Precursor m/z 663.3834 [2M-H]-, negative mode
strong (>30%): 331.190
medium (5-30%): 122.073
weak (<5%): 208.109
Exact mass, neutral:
332.1961
Formula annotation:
C16H24N6O2
Which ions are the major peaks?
208.109 C10H14N3O2-; 122.073 C6H8N3-
Name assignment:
N-[1-(5-ethyl-1H-1,2,4-triazol-3-yl)ethyl]-1-methyl-3-(oxan-4-yl)-1H-pyrazole-4-carboxamide
2D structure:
CCc1nc(C(C)NC(=O)c2cn(C)nc2C2CCOCC2)n[nH]1
Instrument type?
Bruker timsTOF Pro 2
CE:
40 eV
Collision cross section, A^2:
254.2
